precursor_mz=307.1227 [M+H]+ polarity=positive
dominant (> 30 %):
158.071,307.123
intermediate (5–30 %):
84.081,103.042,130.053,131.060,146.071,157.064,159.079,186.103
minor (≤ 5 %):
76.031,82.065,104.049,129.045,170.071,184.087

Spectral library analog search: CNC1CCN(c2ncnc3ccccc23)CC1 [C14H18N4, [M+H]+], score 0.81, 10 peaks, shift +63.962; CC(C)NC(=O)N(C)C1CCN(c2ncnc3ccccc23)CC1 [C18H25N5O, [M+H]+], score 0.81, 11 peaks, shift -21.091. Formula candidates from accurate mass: C14H18N4O2S (+1.2 ppm), C13H20ClFN2O3 (+2.5 ppm), C11H16F2N4O4 (+4.8 ppm); 21 CHNOPSFCl formulas within 5 ppm. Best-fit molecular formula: C14H18N4O2S. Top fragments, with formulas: 159.079 C9H9N3+, 158.071 C9H8N3+, 146.071 C8H8N3+. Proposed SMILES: CS(=O)(=O)N1CCC(CNc2ncnc3ccccc23)C1. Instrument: Orbitrap ID-X, MSn scans merged into one pseudo-MS2. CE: merged NCE 15/20/40/45/60.
